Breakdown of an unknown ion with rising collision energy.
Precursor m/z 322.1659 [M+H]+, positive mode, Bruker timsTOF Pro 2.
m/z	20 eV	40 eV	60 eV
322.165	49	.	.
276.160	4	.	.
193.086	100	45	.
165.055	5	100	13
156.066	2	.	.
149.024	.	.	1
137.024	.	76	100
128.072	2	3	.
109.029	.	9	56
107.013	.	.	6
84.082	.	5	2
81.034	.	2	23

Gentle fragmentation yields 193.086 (C11H13O3+) as the main ion, while stronger fragmentation makes 137.024 (C7H5O3+) the main ion.
{"fragments": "193.086 C11H13O3+, 165.055 C9H9O3+, 137.024 C7H5O3+, 109.029 C6H5O2+, 81.034 C5H5O+", "formula": "C17H23NO5", "smiles": "CCOc1ccc(C(=O)N2CCC(C)(C(=O)O)C2)cc1OCC"}
